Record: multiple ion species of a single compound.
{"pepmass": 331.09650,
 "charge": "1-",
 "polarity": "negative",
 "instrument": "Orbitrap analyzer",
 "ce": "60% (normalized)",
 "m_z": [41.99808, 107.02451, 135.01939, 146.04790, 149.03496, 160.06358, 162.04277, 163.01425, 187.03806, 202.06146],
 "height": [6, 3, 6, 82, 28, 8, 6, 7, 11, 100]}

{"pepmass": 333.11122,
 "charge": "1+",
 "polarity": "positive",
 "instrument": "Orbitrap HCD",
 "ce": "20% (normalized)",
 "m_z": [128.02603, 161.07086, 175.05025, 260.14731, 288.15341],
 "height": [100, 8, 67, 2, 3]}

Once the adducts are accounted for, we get 332.1038 from 331.09650 as [M-H]-; 332.1039 from 333.11122 as [M+H]+.
FORMULA	C16H17ClN4O2
FRAGMENTS	from the [M+H]+ precursor, 175.05025 C9H7N2O2+, 128.02603 C6H7ClN+
SMILES	CN(Cc1cc(Cl)cn1C)C(=O)c1ccc2[nH]c(=O)n(C)c2c1
NAME	N-[(4-chloro-1-methyl-1H-pyrrol-2-yl)methyl]-N,3-dimethyl-2-oxo-2,3-dihydro-1H-1,3-benzodiazole-5-carboxamide
